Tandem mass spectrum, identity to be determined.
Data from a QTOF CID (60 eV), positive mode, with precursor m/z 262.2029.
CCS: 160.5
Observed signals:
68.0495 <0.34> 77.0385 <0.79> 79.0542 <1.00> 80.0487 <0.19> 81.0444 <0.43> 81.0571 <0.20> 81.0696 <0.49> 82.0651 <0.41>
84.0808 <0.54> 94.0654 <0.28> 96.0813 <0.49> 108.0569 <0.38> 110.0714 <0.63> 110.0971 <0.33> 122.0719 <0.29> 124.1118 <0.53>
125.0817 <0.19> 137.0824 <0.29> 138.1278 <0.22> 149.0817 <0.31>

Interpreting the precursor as [M+H]+ gives M = 262.2029 - 1.0073, i.e. 261.1956 Da.
A 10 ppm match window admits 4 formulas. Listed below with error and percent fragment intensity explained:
C14H23N5 +1.1 ppm, 100%
C11H24FN5O -3.3 ppm, 51%
C13H28ClN3 -5.9 ppm, 15%
C13H27NO4 +6.2 ppm, 10%
Fragments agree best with C14H23N5, which has 6 rings plus double bonds and a +1.1 ppm error.
Explained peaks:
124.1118 C8H14N+, loss of C6H10N4
110.0714 C5H8N3+, loss of C9H16N2
96.0813 C6H10N+, loss of C8H14N4
84.0808 C5H10N+, loss of C9H14N4; tetrahydropyridinium (piperidine type)
81.0696 C6H9+, loss of C8H15N5
79.0542 C6H7+, loss of C8H17N5
77.0385 C6H5+, loss of C8H19N5
Annotation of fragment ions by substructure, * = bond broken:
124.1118 *C1CCCCN1C1CC1
110.0714 *c1nnc(C)c(C)n1
Structure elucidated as Cc1nnc(NCC2CCCCN2C2CC2)nc1C; its formula is C14H23N5.
